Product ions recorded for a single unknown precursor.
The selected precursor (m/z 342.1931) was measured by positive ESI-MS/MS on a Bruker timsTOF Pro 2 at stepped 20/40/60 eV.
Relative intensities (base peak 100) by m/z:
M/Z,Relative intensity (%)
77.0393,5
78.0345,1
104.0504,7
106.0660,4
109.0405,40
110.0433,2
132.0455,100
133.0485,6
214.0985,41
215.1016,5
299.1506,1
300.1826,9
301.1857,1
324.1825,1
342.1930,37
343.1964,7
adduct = [M+H]+
neutral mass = 341.1852
precursor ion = C18H24N5O2+
fragments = 214.0985 C12H12N3O+; 132.0455 C8H6NO+; 109.0405 C5H5N2O+
formula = C18H23N5O2
rdbe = 10
smiles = CC(=O)N1CCN(Cc2cccc(NC(=O)c3cnn(C)c3)c2)CC1
name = N-{3-[(4-acetylpiperazin-1-yl)methyl]phenyl}-1-methyl-1H-pyrazole-4-carboxamide
